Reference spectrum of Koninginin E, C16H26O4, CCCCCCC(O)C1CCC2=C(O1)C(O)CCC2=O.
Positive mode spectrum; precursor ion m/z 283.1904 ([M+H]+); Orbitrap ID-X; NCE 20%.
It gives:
85.1012/19% (C6H13+), 113.0962/29% (C7H13O+), 135.0806/61% (C9H11O+), 153.0912/100% (C9H13O2+), 155.1432/11% (C10H19O+), 247.1698/28% (C16H23O2+), 265.1802/30% (C16H25O3+), 283.1911/24% (C16H27O4+)
